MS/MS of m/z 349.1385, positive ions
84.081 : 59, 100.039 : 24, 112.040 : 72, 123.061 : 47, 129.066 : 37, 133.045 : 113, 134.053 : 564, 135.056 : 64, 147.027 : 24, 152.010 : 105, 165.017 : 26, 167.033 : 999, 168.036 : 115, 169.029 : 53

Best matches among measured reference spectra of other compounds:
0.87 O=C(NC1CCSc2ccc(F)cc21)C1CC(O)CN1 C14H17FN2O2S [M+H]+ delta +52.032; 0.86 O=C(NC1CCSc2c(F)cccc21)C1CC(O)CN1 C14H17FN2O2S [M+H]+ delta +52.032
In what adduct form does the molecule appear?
[M+H]+
Provide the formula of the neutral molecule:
C18H21FN2O2S
Precursor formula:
C18H22FN2O2S+
What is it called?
1-(cyclopropylmethyl)-N-(8-fluoro-3,4-dihydro-2H-1-benzothiopyran-4-yl)-5-oxopyrrolidine-3-carboxamide
Which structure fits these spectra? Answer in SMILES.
O=C(NC1CCSc2c(F)cccc21)C1CC(=O)N(CC2CC2)C1
Instrument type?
Bruker timsTOF Pro 2
Energy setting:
40 eV
CCS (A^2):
187.2
